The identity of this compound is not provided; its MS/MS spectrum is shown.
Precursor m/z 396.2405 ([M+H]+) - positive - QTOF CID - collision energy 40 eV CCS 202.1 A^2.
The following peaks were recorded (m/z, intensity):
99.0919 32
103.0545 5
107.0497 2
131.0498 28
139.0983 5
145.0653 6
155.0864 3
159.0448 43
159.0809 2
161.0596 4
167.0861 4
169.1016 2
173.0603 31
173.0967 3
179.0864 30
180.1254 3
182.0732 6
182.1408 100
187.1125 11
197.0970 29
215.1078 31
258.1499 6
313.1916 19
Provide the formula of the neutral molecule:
C22H29N5O2
In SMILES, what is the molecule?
Cc1nc(CN2CCN(C(=O)C3CC34CC(C)(C)Oc3ccccc34)CC2)n[nH]1
